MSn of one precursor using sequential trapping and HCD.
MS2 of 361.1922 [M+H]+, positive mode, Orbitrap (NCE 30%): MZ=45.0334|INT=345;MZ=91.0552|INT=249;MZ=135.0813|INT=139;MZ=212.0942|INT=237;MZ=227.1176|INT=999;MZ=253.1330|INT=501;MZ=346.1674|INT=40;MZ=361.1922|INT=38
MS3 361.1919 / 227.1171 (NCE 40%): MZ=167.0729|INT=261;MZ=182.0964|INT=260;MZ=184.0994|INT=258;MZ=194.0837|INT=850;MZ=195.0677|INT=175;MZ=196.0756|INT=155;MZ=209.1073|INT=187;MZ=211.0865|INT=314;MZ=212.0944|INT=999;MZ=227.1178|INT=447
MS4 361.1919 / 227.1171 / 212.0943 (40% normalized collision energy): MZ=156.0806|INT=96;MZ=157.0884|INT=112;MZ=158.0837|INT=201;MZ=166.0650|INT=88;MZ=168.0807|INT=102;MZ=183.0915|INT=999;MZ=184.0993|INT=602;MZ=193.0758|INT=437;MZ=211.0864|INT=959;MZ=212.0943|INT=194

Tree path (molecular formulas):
C20H26FN2O3+, minus C6H11FO2 gives C14H15N2O+, minus CH3 gives C13H12N2O+
What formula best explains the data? C20H25FN2O3. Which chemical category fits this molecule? Benzenoids > Benzene and substituted derivatives > Styrenes. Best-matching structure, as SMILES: CNc1ccc(C=Cc2ccc(OCCOCCOCCF)nc2)cc1. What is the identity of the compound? Flobetapir.
